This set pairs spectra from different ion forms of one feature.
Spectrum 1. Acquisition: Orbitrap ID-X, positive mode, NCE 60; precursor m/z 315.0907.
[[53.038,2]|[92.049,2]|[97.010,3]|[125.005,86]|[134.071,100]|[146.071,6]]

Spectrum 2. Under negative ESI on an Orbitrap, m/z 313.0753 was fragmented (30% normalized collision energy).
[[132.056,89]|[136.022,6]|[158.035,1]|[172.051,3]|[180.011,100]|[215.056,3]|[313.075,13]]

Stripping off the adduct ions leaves 314.0834 from 315.0907 as [M+H]+, 314.0826 from 313.0753 as [M-H]-.
1. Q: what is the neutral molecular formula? C15H14N4O2S
2. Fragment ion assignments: from the [M-H]- precursor, 180.011 C8H6NO2S-; 136.022 C7H6NS-; 132.056 C7H6N3-
3. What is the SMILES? Cc1ccsc1C(=O)NCC(=O)Nc1nc2ccccc2[nH]1
4. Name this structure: N-(1H-1,3-BENZODIAZOL-2-YL)-2-[(3-METHYLTHIOPHEN-2-YL)FORMAMIDO]ACETAMIDE
